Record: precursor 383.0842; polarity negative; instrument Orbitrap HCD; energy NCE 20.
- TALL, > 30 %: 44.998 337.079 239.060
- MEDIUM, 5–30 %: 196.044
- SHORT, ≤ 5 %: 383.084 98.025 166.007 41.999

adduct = [M+HCOO]-
fragments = 337.079 C16H18ClN2O2S-; 239.060 C11H12ClN2O2-; 196.044 C9H10NO2S-
formula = C16H19ClN2O2S
groups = alcohol; urea; benzene ring; thiophene; aryl chloride
smiles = CC(O)(CNC(=O)NCc1ccc(Cl)cc1)Cc1ccsc1
